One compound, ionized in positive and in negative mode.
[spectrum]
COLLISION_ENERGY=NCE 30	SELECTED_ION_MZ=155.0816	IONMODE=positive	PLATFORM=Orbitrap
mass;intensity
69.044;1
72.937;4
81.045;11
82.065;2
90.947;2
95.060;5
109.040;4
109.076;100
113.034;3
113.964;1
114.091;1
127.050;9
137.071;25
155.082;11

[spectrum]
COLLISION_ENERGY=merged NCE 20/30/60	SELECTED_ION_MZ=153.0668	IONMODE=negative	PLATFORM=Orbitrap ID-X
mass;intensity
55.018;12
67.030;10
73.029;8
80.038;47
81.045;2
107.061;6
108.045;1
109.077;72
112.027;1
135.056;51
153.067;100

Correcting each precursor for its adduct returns 154.0743 from 155.0816 as [M+H]+; 154.0741 from 153.0668 as [M-H]-.
{"formula": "C7H10N2O2", "fragments": "from the [M+H]+ precursor, 137.071 C7H9N2O+, 109.076 C6H9N2+, 109.040 C5H5N2O+, 95.060 C5H7N2+, 81.045 C4H5N2+", "class": "Organoheterocyclic compounds / Azoles", "smiles": "CC(Cc1cnc[nH]1)C(=O)O"}
